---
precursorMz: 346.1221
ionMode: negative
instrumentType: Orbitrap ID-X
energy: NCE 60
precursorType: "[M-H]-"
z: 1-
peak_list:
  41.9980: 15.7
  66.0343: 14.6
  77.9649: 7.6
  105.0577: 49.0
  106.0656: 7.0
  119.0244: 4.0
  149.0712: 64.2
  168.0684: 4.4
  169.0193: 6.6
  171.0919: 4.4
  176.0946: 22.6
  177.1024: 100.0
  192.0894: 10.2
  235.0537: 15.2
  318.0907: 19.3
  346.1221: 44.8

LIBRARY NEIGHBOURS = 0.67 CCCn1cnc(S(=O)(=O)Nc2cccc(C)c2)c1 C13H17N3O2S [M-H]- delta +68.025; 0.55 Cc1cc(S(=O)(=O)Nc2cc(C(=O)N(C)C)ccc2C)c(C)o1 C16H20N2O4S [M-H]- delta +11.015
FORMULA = C17H21N3O3S
DIAGNOSTIC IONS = 41.9980 = cyanate
GROUPS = lactam, aniline nitrogen, sulfonamide, benzene ring
SMILES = CCN1CCCn2cc(S(=O)(=O)Nc3cccc(C)c3)cc2C1=O
NAME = 2-ETHYL-N-(3-METHYLPHENYL)-1-OXO-1H,2H,3H,4H,5H-PYRROLO[1,2-A][1,4]DIAZEPINE-8-SULFONAMIDE
